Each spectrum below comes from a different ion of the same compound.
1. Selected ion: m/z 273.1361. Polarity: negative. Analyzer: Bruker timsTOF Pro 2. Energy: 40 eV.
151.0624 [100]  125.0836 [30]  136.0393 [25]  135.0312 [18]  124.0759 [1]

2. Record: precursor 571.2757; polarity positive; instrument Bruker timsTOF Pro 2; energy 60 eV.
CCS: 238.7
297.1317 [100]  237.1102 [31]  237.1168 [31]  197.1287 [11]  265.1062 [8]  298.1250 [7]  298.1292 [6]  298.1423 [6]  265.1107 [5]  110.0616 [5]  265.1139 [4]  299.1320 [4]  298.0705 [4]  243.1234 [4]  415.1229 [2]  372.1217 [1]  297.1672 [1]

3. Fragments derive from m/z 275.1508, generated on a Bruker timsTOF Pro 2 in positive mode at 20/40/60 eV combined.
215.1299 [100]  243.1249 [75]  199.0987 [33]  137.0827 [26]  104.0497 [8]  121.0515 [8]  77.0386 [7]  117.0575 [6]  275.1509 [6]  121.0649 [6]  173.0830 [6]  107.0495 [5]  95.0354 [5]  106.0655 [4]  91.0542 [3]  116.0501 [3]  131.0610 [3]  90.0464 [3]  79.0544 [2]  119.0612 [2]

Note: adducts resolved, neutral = 274.1434 from 273.1361 as [M-H]-; 274.1432 from 571.2757 as [2M+Na]+; 274.1435 from 275.1508 as [M+H]+.
FORMULA: C14H18N4O2
FRAGMENTS: from the [2M+Na]+ precursor, 297.1317 C14H18N4NaO2+, 265.1062 C13H14N4NaO+, 243.1234 C13H15N4O+
SMILES: COC(C(=O)Nc1nnc(C(C)C)[nH]1)c1ccccc1
NAME: 2-methoxy-2-phenyl-N-[5-(propan-2-yl)-4H-1,2,4-triazol-3-yl]acetamide
